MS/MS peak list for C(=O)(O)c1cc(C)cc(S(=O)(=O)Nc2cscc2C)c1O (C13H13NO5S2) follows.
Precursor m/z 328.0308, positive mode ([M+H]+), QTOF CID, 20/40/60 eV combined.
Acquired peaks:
# Dominant
113.030 [C5H7NS+]	310.021 [C13H12NO4S2+]
# Intermediate
80.050	112.022 [C5H6NS+]
# Minor
128.017	165.001 [C8H5O2S+]
